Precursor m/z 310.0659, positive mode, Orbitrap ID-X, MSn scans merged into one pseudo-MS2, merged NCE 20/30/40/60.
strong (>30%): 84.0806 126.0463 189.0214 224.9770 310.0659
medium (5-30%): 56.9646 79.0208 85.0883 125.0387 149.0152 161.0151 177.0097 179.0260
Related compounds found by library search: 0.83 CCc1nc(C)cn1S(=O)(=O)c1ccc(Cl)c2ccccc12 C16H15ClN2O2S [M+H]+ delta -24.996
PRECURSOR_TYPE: [M+H]+
Monoisotopic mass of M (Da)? 309.0590
Top-ranked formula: C15H16ClNO2S
In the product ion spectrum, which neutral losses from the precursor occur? C5H11N (piperidine) to 224.9770
What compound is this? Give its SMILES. O=S(=O)(c1ccc(Cl)c2ccccc12)N1CCCCC1
